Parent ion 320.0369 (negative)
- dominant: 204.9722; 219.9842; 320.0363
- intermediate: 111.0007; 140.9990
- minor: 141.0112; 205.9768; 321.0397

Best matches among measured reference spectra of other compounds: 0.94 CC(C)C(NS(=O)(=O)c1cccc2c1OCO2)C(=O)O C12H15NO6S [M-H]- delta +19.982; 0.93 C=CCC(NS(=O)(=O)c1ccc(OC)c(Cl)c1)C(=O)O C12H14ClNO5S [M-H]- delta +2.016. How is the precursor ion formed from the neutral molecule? [M-H]-. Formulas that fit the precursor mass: C12H16ClNO5S (+1.3 ppm), C12H10F3NO6 (-5.7 ppm), C10H13ClFN5O2S (-6.5 ppm), C7H9F5N5O2P (+8.6 ppm); 83 CHNOPSFCl formulas within 10 ppm. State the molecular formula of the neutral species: C12H16ClNO5S. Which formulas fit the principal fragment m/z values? 219.9842 C7H7ClNO3S-, 204.9722 C7H6ClO3S-, 141.0112 C7H6ClO-, 111.0007 C6H4Cl-. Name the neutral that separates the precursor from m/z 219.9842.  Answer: C5H8O2. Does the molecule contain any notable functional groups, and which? carboxylic acid; methoxy; sulfonamide; benzene ring; aryl chloride. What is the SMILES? CCCC(NS(=O)(=O)c1ccc(OC)c(Cl)c1)C(=O)O. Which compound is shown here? 2-(3-chloro-4-methoxybenzenesulfonamido)pentanoic acid. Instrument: Bruker timsTOF Pro 2. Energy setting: 20/40/60 eV combined. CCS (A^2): 171.8.
